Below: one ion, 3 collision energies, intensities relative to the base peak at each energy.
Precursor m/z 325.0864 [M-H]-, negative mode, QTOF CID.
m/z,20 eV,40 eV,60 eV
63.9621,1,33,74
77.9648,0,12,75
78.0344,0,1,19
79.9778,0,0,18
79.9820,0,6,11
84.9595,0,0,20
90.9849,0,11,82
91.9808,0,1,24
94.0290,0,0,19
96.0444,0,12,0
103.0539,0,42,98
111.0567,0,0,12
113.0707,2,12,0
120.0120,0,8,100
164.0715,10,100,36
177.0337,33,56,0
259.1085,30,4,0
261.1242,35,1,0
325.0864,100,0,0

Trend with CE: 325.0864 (C14H17N2O5S-) dominant early, 120.0120 (C3H6NO2S-) dominant late.
1. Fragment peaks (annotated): 261.1242 C14H17N2O3-, 259.1085 C14H15N2O3-, 177.0337 C5H9N2O3S-, 164.0715 C9H10NO2-, 120.0120 C3H6NO2S-, 113.0707 C5H9N2O-, 111.0567 C5H7N2O-, 103.0539 C8H7-
2. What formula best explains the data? C14H18N2O5S
3. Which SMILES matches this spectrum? O=C(O)CC(NC(=O)CN1CCCS1(=O)=O)c1ccccc1
